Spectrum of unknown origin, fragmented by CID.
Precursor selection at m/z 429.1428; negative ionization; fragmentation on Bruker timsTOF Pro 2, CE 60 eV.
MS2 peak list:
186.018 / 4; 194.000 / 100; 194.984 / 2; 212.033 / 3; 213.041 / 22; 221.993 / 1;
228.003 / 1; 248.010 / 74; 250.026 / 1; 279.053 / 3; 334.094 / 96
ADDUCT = [M-H]-
FORMULA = C18H22ClF3N6O
SMILES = Cc1nc(CN2CCN(C(C)C(=O)Nc3ccc(Cl)c(C(F)(F)F)c3)CC2)n[nH]1
NAME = N-[4-chloro-3-(trifluoromethyl)phenyl]-2-{4-[(5-methyl-1H-1,2,4-triazol-3-yl)methyl]piperazin-1-yl}propanamide
